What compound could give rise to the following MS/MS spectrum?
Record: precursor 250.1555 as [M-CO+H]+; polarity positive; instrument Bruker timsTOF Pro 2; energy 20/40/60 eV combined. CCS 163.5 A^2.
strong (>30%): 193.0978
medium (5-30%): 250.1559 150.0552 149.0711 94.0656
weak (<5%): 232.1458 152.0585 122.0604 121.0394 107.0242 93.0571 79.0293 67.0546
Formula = C14H19N3O3
Groups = amide; lactam; piperazine
Smiles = CC1(C)C(=O)NCCN1C(=O)c1coc(CC2CC2)n1
Name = 4-[2-(cyclopropylmethyl)-1,3-oxazole-4-carbonyl]-3,3-dimethylpiperazin-2-one
